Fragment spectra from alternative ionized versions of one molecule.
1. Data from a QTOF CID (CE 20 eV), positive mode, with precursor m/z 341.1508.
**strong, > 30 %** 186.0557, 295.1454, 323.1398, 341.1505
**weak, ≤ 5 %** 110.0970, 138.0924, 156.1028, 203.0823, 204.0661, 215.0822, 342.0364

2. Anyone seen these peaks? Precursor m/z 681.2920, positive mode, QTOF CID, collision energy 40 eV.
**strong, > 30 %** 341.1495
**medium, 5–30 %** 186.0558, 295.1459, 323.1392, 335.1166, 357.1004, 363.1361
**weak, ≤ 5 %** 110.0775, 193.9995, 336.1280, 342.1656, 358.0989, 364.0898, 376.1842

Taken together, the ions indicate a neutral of 340.1435 from 341.1508 as [M+H]+, 340.1424 from 681.2920 as [2M+H]+.
Formula	C19H20N2O4
Fragments	from the [M+H]+ precursor, 323.1398 C19H19N2O3+, 295.1454 C18H19N2O2+, 203.0823 C11H11N2O2+, 186.0557 C11H8NO2+, 138.0924 C8H12NO+
Smiles	Cc1c(C(=O)N2CC3CCCC3(C(=O)O)C2)c(O)nc2ccccc12
